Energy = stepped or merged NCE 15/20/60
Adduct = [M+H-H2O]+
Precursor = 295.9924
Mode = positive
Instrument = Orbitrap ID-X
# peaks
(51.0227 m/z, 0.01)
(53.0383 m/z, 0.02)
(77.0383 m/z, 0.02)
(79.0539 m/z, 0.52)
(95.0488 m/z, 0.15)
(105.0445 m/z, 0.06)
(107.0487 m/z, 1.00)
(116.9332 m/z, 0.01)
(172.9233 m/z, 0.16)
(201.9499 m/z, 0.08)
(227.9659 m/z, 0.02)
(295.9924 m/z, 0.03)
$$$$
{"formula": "C12H12BrNO4", "smiles": "O=C(NCCC(O)c1ccco1)c1ccc(Br)o1"}
